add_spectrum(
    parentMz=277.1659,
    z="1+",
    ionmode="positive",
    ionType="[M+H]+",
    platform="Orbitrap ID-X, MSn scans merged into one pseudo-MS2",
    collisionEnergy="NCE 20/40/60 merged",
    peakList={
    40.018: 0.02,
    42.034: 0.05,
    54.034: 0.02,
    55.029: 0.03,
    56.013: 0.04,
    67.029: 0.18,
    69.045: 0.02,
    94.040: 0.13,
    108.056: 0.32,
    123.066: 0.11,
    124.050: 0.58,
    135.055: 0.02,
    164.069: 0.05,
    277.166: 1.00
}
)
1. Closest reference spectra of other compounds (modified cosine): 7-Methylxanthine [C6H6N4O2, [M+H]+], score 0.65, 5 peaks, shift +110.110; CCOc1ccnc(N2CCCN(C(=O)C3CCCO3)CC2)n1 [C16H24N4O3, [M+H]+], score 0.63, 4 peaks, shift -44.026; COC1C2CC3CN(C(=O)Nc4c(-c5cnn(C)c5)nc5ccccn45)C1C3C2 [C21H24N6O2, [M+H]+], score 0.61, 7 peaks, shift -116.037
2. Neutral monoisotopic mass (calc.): 276.1586
3. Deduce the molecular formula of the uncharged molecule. C14H20N4O2
4. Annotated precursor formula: C14H21N4O2+
5. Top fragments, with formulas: 164.069 C7H8N4O+; 123.066 C5H7N4+; 67.029 C3H3N2+; 55.029 C2H3N2+
6. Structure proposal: CCC1CC(Cc2nc(-c3cncn3C)no2)CCO1
